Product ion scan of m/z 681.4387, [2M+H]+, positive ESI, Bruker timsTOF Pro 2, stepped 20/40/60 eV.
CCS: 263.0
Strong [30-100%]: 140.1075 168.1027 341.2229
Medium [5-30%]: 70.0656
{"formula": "C21H28N2O2", "smiles": "CCCC(=O)N1CCCC1C(=O)N1CC2(CCCC2)c2ccccc21", "name": "1-[2-({1',2'-dihydrospiro[cyclopentane-1,3'-indol]-1'-yl}carbonyl)pyrrolidin-1-yl]butan-1-one"}
